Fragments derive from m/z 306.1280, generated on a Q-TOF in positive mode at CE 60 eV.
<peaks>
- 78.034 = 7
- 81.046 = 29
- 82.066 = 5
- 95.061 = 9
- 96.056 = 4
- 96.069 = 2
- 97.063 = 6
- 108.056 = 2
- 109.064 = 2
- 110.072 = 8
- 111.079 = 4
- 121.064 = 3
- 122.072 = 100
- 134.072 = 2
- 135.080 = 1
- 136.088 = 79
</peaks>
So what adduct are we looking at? [M+H]+. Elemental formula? C15H19N3O2S. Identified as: 3-cyclopropyl-5-[(3,4-dimethylbenzenesulfonyl)methyl]-4-methyl-4H-1,2,4-triazole. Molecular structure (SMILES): c1cc(C)c(C)cc1S(=O)(=O)Cc1nnc(C2CC2)n1C.
